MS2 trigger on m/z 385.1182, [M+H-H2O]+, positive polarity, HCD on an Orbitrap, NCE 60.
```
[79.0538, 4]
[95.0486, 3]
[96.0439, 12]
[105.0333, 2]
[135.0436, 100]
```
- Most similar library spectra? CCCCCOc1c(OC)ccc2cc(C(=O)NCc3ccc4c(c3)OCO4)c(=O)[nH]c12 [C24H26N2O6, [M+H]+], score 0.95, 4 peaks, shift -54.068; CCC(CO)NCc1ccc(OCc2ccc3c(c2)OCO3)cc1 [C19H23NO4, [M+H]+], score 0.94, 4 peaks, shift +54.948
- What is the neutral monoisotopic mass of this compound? 402.1216
- Which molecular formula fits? C23H18N2O5
- What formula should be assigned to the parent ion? C23H17N2O4+
- Determine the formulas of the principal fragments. 135.0436 C8H7O2+; 79.0538 C6H7+
- Marker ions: 135.0436 = methylenedioxybenzyl or methoxybenzoyl
- Rings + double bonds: 16
- Present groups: lactam; ketone; alcohol; benzene ring; pyridine
- What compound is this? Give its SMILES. n1ccccc1C(=O)CC1(O)C(=O)N(Cc2ccc3c(c2)OCO3)c2ccccc21
